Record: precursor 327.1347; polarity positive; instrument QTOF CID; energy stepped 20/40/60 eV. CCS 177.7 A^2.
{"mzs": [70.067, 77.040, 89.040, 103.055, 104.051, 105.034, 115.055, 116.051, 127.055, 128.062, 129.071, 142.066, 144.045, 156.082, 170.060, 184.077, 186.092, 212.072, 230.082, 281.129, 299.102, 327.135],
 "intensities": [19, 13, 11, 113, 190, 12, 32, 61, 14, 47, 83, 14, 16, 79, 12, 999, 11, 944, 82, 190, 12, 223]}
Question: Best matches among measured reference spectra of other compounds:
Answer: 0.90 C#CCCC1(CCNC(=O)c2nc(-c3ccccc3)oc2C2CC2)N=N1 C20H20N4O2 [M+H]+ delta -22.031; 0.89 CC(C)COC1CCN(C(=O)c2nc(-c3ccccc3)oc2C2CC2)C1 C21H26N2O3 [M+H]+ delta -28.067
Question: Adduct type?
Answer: [M+H]+
Question: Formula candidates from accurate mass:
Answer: C18H24ClFS (+0.9 ppm), C18H18N2O4 (+2.4 ppm), C15H22N2O4S (-8.0 ppm); 56 CHNOPSFCl formulas within 10 ppm
Question: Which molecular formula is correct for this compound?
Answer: C18H18N2O4
Question: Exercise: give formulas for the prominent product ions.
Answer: 281.129 C17H17N2O2+; 212.072 C13H10NO2+; 184.077 C12H10NO+; 156.082 C11H10N+; 116.051 C8H6N+
Question: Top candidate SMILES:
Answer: c1(C(=O)N2CCCC2C(=O)O)nc(-c2ccccc2)oc1C1CC1
